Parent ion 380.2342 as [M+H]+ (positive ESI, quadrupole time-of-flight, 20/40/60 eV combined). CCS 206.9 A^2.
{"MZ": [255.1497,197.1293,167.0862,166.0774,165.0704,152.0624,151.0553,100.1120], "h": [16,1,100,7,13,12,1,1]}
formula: C23H29N3O2
smiles: O=C(CCNC(=O)NC1CCCCC1)NC(c1ccccc1)c1ccccc1
name: 3-[(cyclohexylcarbamoyl)amino]-N-(diphenylmethyl)propanamide
